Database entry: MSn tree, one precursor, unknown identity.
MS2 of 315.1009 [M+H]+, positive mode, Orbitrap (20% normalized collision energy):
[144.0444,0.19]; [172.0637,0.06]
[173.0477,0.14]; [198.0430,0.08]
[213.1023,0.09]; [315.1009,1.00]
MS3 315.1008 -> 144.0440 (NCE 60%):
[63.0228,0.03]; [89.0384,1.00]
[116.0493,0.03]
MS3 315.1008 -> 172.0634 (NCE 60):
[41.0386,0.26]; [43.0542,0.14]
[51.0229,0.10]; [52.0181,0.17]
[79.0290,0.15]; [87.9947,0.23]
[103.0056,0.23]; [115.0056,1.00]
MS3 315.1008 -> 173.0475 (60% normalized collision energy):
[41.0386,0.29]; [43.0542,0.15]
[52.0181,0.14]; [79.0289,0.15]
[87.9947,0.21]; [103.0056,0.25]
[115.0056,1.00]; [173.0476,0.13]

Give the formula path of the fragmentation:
C16H16ClN4O+ -(C7H10ClN3)-> C9H6NO+
C16H16ClN4O+ -(C9H5NO)-> C7H11ClN3+
formula: C16H15ClN4O
smiles: O=C(c1cc2ccccc2[nH]1)N1CC(Cn2cc(Cl)cn2)C1
